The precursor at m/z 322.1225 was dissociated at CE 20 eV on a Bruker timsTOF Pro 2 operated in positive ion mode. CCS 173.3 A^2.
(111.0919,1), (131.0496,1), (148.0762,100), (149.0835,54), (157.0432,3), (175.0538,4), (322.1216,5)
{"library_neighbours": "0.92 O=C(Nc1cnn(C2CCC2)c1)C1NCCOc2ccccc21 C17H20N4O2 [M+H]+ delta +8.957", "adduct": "[M+H]+", "candidate_formulas": "C15H19N3O3S (+1.6 ppm), C13H18F3N3OS (+9.2 ppm), C11H21ClN5O2P (+9.6 ppm); 51 CHNOPSFCl formulas within 10 ppm", "formula": "C15H19N3O3S", "groups": "phenol; aniline nitrogen; sulfonamide; benzene ring; imidazole", "smiles": "CC(C)n1cnc(S(=O)(=O)N2CCCc3cccc(O)c32)c1"}
